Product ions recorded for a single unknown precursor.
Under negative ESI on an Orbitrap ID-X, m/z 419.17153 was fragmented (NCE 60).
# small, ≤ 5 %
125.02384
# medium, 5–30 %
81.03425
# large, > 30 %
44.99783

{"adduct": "[M+HCOO]-", "formula": "C21H26O6", "class": "Organoheterocyclic compounds > Naphthofurans", "smiles": "CC1(C)CCCC2(C)C1C(OC(=O)C=CC=CC=O)C=C1COC(=O)C12O", "name": "Ustusolate e"}
